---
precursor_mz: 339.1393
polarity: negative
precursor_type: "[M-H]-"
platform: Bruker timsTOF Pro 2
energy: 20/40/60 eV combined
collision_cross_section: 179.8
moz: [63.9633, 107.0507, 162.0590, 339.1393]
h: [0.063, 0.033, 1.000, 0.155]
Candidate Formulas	C19H23F3S (-2.0 ppm), C16H24N2O4S (+2.6 ppm), C14H21FN6OS (-4.7 ppm), C11H25ClN6O2S (+5.2 ppm), C13H26Cl2N4O2 (+9.7 ppm); 60 CHNOPSFCl formulas within 10 ppm
Formula	C16H24N2O4S
Precursor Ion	C16H23N2O4S-
Smiles	O=S1(=O)CCN(C(=O)NCCOc2cccc(C)c2)CCC1C
